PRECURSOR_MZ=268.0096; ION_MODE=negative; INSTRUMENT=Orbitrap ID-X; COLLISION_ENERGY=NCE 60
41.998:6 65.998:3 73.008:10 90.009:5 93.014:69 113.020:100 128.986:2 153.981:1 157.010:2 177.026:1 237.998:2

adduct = [M-H]-
neutral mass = 269.0167
formula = C11H6ClF2N3O
fragments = 113.020 C6H3F2-; 93.014 C6H2F-; 90.009 C4N3-; 73.008 C6H-; 41.998 CNO-
diagnostic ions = 41.998 = cyanate
smiles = O=C(Nc1cnc(Cl)nc1)c1ccc(F)c(F)c1
